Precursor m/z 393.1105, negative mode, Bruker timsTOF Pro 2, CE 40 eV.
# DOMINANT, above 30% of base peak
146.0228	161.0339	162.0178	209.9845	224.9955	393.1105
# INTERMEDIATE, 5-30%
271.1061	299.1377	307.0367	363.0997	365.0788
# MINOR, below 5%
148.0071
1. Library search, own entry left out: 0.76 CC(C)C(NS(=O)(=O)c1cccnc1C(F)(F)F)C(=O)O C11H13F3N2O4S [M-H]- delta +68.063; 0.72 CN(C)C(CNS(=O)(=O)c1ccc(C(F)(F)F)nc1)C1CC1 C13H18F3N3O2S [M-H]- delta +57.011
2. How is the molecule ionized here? [M-H]-
3. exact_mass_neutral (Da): 394.1174
4. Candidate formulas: C16H21F3N2O4S (+0.9 ppm), C19H18ClF3N4 (+1.4 ppm), C18H23Cl2F3N2 (-3.2 ppm), C21H18N2O6 (+3.3 ppm), C16H27ClN2O3S2 (+6.6 ppm); 182 CHNOPSFCl formulas within 10 ppm
5. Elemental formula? C16H21F3N2O4S
6. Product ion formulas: 224.9955 C6H4F3N2O2S-, 209.9845 C6H3F3NO2S-, 146.0228 C6H3F3N-
7. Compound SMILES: O=S(=O)(NC(C1CCCO1)C1(CO)CCC1)c1cccnc1C(F)(F)F
